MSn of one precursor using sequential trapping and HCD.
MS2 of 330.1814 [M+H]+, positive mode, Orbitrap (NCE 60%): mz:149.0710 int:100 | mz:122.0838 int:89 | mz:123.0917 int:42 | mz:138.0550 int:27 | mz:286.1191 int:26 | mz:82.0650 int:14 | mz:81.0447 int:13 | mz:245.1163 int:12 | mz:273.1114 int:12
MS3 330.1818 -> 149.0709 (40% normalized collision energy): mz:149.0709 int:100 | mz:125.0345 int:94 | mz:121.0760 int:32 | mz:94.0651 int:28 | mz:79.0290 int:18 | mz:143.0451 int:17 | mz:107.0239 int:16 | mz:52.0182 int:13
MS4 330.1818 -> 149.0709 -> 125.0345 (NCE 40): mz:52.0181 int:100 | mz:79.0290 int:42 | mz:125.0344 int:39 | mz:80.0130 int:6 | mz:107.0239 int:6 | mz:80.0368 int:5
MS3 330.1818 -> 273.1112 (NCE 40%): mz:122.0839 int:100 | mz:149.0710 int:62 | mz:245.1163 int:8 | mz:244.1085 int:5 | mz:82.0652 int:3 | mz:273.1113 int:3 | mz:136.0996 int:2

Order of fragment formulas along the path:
C18H24N3O3+ -(C10H15NO2)-> C8H9N2O+
C18H24N3O3+ -(C4H9)-> C14H15N3O3+
{"formula": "C18H23N3O3", "smiles": "COc1ccc(NC(=O)c2cnc3n2CCCC3)cc1OC(C)C"}
